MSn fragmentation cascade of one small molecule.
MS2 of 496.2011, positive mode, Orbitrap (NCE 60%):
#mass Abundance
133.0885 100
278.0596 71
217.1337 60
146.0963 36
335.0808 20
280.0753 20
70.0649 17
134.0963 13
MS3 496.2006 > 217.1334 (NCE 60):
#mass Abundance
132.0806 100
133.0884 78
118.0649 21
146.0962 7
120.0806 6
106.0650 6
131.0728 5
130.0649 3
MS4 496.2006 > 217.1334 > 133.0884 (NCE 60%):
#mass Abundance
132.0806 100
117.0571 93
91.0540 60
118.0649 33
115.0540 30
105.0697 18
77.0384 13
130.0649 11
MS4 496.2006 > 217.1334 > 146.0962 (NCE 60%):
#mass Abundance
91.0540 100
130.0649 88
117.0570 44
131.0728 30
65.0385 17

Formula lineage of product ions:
C25H30N5O4S+ -(C12H13N3O3S)-> C13H17N2O+ -(C4H6NO)-> C9H11N+
C25H30N5O4S+ -(C12H13N3O3S)-> C13H17N2O+ -(C3H5NO)-> C10H12N+
1. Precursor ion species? [M+H]+
2. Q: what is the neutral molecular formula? C25H29N5O4S
3. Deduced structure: O=C(NCCCN1CCCc2ccccc21)c1nnc(-c2ccc(S(=O)(=O)N3CCCC3)cc2)o1
